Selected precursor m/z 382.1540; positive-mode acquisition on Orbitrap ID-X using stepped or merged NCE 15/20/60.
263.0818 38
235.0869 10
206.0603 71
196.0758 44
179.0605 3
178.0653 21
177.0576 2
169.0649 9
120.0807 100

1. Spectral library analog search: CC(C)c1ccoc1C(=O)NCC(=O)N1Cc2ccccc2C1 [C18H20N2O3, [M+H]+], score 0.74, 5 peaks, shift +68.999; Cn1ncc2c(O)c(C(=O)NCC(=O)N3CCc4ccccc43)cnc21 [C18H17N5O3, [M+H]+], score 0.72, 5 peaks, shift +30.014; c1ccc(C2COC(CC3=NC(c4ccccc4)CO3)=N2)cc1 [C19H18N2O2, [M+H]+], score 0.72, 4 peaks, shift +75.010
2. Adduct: [M+H]+
3. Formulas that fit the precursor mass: C19H20ClN7 (-0.4 ppm), C9H17F6N9O (+1.8 ppm), C24H19N3O2 (-2.6 ppm), C16H20FN5O5 (+4.9 ppm); 48 CHNOPSFCl formulas within 5 ppm
4. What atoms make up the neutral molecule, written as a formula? C24H19N3O2
5. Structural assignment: N#Cc1ccccc1-c1ccccc1C(=O)NCC(=O)N1CCc2ccccc21
